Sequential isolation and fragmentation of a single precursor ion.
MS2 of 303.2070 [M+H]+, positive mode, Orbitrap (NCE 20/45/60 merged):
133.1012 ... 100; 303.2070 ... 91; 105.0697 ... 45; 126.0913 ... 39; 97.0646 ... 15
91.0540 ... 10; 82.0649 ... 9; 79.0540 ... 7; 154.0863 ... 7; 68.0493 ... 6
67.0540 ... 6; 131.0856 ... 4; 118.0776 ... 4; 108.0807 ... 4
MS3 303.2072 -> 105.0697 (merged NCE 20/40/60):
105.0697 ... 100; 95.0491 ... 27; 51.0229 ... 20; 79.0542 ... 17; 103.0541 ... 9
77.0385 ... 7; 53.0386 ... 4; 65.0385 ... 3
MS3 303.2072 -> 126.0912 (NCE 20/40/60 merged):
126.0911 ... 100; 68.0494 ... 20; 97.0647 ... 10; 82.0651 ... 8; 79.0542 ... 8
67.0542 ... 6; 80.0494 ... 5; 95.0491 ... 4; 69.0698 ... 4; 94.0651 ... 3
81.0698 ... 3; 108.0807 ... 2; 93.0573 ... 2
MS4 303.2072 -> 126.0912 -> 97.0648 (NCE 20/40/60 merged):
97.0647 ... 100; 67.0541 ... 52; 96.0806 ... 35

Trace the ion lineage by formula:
C18H27N2O2+ -(C10H18N2O2)-> C8H9+
C18H27N2O2+ -(C11H15NO)-> C7H12NO+ -(CH3N)-> C6H9O+
Question: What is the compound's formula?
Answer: C18H26N2O2
Question: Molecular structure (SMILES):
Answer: O=C(NCc1ccc(C(C)C)cc1)C12CCOCC1CNC2
